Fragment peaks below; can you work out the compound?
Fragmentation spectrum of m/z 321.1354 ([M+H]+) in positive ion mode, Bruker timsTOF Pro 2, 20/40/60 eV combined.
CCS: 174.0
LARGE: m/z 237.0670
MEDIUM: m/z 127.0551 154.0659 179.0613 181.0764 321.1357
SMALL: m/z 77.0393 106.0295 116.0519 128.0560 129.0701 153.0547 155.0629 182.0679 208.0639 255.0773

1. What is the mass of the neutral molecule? 320.1273
2. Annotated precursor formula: C18H17N4O2+
3. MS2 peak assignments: 237.0670 C14H9N2O2+; 181.0764 C12H9N2+; 179.0613 C12H7N2+; 155.0629 C10H7N2+
4. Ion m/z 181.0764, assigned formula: C12H9N2+
5. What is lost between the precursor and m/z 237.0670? C4H8N2
6. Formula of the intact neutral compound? C18H16N4O2
7. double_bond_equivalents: 13
8. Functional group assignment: amide; nitrile; benzene ring; furan; pyrazole
9. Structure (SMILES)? N#CCCCNC(=O)c1cc(-c2ccco2)nn1-c1ccccc1
10. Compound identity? N-(3-cyanopropyl)-3-(furan-2-yl)-1-phenyl-1H-pyrazole-5-carboxamide
